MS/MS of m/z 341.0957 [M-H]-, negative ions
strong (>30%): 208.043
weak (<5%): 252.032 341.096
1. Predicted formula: C18H18N2O3S
2. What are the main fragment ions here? 208.043 C10H10NO2S-
3. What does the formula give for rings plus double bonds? 11
4. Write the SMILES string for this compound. Cc1ccc(NC(=O)CS(=O)(=O)c2cn(C)c3ccccc23)cc1
5. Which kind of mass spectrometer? Orbitrap ID-X
6. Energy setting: 20% (normalized)
